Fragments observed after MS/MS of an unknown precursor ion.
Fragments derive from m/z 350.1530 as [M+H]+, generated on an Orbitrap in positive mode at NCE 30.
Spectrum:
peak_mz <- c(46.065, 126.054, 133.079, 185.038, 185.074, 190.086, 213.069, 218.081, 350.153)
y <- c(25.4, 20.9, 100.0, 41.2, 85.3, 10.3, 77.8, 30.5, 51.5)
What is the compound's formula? C17H23N3O3S
Tentative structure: CCN=C1SC(C(=O)Nc2cccc(OCC)c2)CC(=O)N1CC
